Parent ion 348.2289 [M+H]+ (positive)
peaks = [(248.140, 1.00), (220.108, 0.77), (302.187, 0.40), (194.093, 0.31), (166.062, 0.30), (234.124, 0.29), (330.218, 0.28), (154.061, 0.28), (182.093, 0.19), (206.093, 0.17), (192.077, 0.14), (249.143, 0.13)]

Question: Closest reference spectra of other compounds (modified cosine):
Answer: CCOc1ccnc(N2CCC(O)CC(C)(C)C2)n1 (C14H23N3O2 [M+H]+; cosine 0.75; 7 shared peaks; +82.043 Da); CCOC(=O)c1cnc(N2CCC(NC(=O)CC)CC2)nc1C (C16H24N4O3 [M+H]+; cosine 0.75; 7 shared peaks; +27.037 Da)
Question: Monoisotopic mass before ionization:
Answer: 347.2209
Question: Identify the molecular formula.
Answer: C19H29N3O3
Question: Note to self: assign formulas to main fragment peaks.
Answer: 330.218 C19H28N3O2+, 302.187 C17H24N3O2+, 248.140 C13H18N3O2+, 234.124 C12H16N3O2+, 220.108 C11H14N3O2+, 194.093 C9H12N3O2+, 182.093 C8H12N3O2+, 166.062 C7H8N3O2+
Question: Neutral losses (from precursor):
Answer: H2O (water) to 330.218, C2H6O (ethanol) to 302.187
Question: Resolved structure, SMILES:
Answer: CCOC(=O)c1cnc(N2CCCCC2C2CCCCC2O)nc1C
Question: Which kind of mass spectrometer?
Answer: Bruker timsTOF Pro 2
Question: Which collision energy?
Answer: 40 eV
Question: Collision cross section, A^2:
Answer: 188.3
